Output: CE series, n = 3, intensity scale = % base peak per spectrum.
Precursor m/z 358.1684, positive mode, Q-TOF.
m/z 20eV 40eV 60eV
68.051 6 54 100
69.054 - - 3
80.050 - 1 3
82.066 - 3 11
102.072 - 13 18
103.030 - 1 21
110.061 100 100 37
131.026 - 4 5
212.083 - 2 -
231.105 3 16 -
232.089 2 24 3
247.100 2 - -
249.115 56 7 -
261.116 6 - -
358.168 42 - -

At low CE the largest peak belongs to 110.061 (C6H8NO+); by high CE, 68.051 (C4H6N+) is largest.
Adduct	[M+H]+
Fragments	249.115 C12H14FN4O+; 232.089 C12H11FN3O+; 231.105 C12H12FN4+; 110.061 C6H8NO+; 102.072 C5H9FN+; 82.066 C5H8N+; 68.051 C4H6N+
Formula	C18H20FN5O2
Smiles	Cc1noc(C)c1CN1CC(F)CC1CNC(=O)c1ccc(C#N)cn1
